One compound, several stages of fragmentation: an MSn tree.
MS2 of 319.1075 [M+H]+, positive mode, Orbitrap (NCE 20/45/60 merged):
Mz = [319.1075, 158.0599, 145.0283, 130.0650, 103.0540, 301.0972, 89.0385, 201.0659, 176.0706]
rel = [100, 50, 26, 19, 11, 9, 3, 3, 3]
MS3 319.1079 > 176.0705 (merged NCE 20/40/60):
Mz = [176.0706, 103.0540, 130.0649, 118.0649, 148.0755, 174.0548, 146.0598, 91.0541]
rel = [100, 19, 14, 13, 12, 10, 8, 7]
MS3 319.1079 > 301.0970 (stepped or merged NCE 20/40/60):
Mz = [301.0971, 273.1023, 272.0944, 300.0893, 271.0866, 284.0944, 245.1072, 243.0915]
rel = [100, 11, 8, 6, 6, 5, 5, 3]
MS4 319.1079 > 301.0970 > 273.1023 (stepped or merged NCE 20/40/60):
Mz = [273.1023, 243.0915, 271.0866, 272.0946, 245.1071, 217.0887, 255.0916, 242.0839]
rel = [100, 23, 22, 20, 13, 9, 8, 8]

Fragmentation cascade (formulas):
C19H15N2O3+ -(C9H5NO)-> C10H10NO2+
C19H15N2O3+ -(H2O)-> C19H13N2O2+ -(CO)-> C18H13N2O+
- Identify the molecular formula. C19H14N2O3
- Structure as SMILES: O=C(NCc1cncc(-c2ccoc2)c1)c1cc2ccccc2o1
